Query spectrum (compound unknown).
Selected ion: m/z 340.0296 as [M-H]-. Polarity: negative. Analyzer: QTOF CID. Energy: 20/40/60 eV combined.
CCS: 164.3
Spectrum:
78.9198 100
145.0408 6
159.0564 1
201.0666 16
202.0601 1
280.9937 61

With [M-H]- as the ion type, we get M = 340.0296 + 1.0073 = 341.0369.
Elemental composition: C13H16BrN3O3, -1.8 ppm, RDBE 7.
Main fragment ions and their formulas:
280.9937 C11H10BrN2O2-, loss of C2H5NO
201.0666 C11H9N2O2-, loss of C2H6BrNO
145.0408 C8H5N2O-, loss of C5H10BrNO2
78.9198 Br-, loss of C13H15N3O3; bromide
Conclusion: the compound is NC(=O)CC1(O)CCCN(C(=O)c2ccncc2Br)C1, formula C13H16BrN3O3.
Spatial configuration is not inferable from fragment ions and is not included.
